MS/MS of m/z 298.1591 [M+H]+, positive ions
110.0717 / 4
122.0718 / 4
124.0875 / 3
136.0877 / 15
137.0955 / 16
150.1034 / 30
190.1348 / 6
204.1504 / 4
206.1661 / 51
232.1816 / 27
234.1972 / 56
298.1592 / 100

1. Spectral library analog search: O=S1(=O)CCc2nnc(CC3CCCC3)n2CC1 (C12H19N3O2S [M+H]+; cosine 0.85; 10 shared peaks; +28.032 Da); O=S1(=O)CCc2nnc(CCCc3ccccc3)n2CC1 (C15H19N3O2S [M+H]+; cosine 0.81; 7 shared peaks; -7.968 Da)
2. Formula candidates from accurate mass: C9H18F3N7O (-2.3 ppm), C14H23N3O2S (+2.4 ppm), C11H22ClF2N5 (-4.6 ppm), C16H21F2NO2 (-7.4 ppm), C14H20FN3O3 (+9.9 ppm); 21 CHNOPSFCl formulas within 10 ppm
3. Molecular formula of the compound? C14H23N3O2S
4. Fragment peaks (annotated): 234.1972 C14H24N3+, 206.1661 C12H20N3+, 150.1034 C8H12N3+
5. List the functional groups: sulfone
6. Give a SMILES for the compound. O=S1(=O)CCc2nnc(CCC3CCCCC3)n2CC1
7. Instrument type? Bruker timsTOF Pro 2
8. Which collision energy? 40 eV
9. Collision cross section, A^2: 175.7
